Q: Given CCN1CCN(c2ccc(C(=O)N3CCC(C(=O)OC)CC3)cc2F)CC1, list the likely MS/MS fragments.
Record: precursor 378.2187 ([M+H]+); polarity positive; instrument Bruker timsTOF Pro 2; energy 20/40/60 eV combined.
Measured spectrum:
72.081;0.081(C4H10N+) 84.081;0.028(C5H10N+) 116.050;0.021(C8H6N+) 136.056;0.029(C8H7FN+) 137.063;0.029(C8H8FN+) 142.087;0.052(C7H12NO2+) 164.051;0.178(C9H7FNO+) 207.093;0.020(C11H12FN2O+) 235.125;0.095(C13H16FN2O+) 307.146;0.207(C16H20FN2O3+) 376.204;0.024 378.220;1.000(C20H29FN3O3+)
Collision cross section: 207.7
